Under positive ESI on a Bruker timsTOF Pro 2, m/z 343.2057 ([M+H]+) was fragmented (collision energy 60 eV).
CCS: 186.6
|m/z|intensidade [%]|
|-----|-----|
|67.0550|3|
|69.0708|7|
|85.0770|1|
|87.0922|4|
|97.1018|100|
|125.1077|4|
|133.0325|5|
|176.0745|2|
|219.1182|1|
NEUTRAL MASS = 342.1977
FORMULA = C17H30N2O3S
RDBE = 4
SMILES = CCC1(C(=O)N2CCN(C3CCS(=O)(=O)CC3)CC2)CCCC1
